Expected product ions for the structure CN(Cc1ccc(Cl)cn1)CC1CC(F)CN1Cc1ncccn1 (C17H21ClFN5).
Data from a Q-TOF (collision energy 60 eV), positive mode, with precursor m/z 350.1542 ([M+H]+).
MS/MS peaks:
intense, 30-100% | 107.0606, 80.0496
moderate, 5-30% | 94.0652, 101.0636, 114.0719, 81.0569, 94.0528, 140.0268
CCS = 174.2
